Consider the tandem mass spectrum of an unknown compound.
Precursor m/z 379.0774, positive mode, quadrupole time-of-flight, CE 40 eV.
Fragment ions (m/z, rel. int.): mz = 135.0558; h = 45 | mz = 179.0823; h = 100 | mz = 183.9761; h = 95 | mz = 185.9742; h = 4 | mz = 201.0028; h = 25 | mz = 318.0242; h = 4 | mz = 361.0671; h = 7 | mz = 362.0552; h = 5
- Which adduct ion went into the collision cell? [M+H]+
- Exact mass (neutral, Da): 378.0691
- Ion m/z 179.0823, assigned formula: C9H11N2O2+
- Which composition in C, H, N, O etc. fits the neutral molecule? C16H19BrN4O2
- Compute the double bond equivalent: 9
- Structure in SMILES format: Cc1cc(CNC(=O)c2n[nH]c3c2CC(C)OC3C)ncc1Br
